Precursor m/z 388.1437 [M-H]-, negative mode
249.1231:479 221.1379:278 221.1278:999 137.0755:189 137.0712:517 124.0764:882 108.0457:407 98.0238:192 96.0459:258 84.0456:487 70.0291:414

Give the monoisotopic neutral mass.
389.1506
Formula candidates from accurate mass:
C20H24ClN3O3 (+0.9 ppm), C14H27F3N3O2PS (-1.0 ppm), C13H27NO12 (-6.0 ppm); 102 CHNOPSFCl formulas within 10 ppm
Which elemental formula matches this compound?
C20H24ClN3O3
Candidate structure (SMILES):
O=C(NC1CCN(C(=O)C2CC2)CC1)C1CC(=O)N(c2cccc(Cl)c2)C1
Instrument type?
Bruker timsTOF Pro 2
CE:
60 eV
Collision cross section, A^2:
212.6
